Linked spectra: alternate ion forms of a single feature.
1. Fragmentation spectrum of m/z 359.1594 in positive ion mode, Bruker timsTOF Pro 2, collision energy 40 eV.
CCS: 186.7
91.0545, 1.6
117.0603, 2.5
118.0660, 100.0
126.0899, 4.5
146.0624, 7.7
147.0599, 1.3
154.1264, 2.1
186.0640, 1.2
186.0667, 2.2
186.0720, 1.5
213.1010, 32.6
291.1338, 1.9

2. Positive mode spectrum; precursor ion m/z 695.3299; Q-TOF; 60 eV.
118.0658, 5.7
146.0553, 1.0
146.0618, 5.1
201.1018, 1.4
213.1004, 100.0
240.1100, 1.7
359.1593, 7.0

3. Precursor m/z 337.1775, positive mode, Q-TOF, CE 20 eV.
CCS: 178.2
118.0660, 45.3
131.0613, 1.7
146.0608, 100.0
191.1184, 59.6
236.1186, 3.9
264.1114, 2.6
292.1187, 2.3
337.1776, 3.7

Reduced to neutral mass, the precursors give 336.1702 from 359.1594 as [M+Na]+, 336.1703 from 695.3299 as [2M+Na]+, 336.1702 from 337.1775 as [M+H]+.
Formula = C18H20N6O
Fragments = from the [M+Na]+ precursor, 146.0624 C9H8NO+, 118.0660 C8H8N+
Smiles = C(Nc1ccccc1CC(=O)N(C)C)c1nnnn1-c1ccccc1
